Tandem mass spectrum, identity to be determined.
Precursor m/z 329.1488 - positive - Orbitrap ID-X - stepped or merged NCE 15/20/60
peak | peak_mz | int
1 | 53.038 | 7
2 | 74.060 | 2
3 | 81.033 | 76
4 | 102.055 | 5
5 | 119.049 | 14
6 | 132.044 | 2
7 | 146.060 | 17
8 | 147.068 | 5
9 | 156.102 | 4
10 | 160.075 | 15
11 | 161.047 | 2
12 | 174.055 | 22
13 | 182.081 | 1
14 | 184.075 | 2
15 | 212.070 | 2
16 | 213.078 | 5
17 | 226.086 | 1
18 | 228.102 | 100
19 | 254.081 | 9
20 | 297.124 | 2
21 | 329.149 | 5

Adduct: [M+H]+
Formula: C18H20N2O4
Smiles: COCCN(Cc1ccoc1)C(=O)c1cc2ccc(OC)cc2[nH]1
